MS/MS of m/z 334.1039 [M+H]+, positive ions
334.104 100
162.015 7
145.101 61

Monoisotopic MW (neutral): 333.0970. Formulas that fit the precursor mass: C14H21FNO3PS (+0.7 ppm), C16H19N3OS2 (-1.0 ppm), C18H20ClNOS (+3.6 ppm), C14H20ClNO6 (-3.9 ppm), C10H16ClF4N5O (-4.0 ppm); 35 CHNOPSFCl formulas within 5 ppm. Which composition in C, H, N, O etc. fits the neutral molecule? C16H19N3OS2. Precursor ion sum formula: C16H20N3OS2+. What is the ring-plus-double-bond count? 9. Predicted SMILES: CCSc1nnc(NC(=O)C2(c3ccccc3)CCCC2)s1. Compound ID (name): N-[5-(ethylsulfanyl)-1,3,4-thiadiazol-2-yl]-1-phenylcyclopentanecarboxamide. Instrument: Orbitrap ID-X. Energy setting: 20% (normalized).
